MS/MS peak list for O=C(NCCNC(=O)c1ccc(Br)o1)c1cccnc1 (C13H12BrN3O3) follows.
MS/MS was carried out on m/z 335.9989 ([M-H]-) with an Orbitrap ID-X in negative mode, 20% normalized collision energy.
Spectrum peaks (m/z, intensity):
{"mz": [41.9980, 78.9183, 190.0614, 335.9981],
 "intensity": [100, 76, 72, 72],
 "assignment": ["CNO-", "Br-", "C9H8N3O2-", "C13H11BrN3O3-"]}
